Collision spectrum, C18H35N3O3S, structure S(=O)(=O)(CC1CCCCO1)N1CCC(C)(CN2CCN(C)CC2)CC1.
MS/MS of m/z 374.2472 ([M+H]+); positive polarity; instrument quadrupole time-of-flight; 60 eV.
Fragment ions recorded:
m/z:
70.0658,79.0547,81.0706,84.0807,85.0653,95.0863,98.0843,101.1079,110.0971,112.1129,113.1079,190.0907
I(rel):
8,20,26,6,16,6,4,15,9,100,25,17
